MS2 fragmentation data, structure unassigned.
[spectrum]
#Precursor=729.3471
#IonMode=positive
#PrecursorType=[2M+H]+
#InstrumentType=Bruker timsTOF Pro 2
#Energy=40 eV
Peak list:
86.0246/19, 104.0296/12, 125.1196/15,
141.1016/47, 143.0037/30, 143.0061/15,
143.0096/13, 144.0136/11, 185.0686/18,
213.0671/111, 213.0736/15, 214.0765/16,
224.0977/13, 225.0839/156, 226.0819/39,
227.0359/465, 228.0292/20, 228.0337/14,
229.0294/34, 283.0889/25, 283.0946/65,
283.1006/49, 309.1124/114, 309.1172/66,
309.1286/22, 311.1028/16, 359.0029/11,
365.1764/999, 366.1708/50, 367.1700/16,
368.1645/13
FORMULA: C16H24N6O2S
RDBE: 8
GROUPS: amide, thioether
SMILES: CC(C)(C)c1cc(NC(=O)CSc2nnnn2C2CCCCC2)on1
